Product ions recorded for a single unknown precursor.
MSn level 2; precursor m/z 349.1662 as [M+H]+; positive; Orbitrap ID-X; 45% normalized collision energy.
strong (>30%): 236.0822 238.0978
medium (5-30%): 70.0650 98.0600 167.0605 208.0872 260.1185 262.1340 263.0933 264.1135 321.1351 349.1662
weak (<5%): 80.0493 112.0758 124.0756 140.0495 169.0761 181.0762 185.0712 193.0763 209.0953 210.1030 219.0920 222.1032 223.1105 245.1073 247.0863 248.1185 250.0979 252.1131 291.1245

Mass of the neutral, [M+H]+ basis: 349.1662 - 1.0073 = 348.1589 Da
The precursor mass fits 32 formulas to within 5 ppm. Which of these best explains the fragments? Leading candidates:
C13H25F4N2O2P -0.2 ppm, 90%
C11H22FN8O2P +0.5 ppm, 95%
C20H20N4O2 +0.9 ppm, 100%
C12H21F5N4O2 +1.3 ppm, 91%
C10H18F2N10O2 +2.0 ppm, 93%
The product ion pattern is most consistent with C20H20N4O2 (mass error +0.9 ppm, RDBE 13).
Product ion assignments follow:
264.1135 C16H14N3O+, loss of C4H7NO
263.0933 C15H11N4O+, loss of C5H10O
238.0978 C14H12N3O+, loss of C6H9NO
236.0822 C14H10N3O+, loss of C6H11NO
208.0872 C13H10N3+, loss of C7H11NO2
98.0600 C5H8NO+, loss of C15H13N3O
70.0650 C4H8N+, loss of C16H13N3O2
Note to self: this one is Cc1nn(-c2ccccc2)c2ncc(C(=O)N3CCOCC34CC4)cc12, C20H20N4O2.
